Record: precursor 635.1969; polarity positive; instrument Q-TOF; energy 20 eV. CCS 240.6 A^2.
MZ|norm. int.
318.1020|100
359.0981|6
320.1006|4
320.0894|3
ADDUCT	[2M+H]+
FORMULA	C14H15N5O2S
